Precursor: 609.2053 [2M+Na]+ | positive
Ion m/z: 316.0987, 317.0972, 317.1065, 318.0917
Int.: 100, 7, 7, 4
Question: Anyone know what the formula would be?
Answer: C15H19NO3S
Question: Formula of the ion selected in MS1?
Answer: C30H38N2NaO6S2+
Question: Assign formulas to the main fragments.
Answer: 316.0987 C15H19NNaO3S+
Question: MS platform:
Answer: Bruker timsTOF Pro 2
Question: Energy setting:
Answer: 40 eV
Question: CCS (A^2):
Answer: 246.8
